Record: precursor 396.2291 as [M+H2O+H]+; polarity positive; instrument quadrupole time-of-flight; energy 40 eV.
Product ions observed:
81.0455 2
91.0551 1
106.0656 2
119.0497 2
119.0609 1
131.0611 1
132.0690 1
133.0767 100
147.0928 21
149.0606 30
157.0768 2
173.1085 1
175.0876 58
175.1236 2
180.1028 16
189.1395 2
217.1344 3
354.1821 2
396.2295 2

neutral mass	377.2103
formula	C23H27N3O2
rdbe	12
smiles	C(c1cccc(NC(=O)c2ccc(C3CCC3)cc2)c1)N1CCCC1C(N)=O
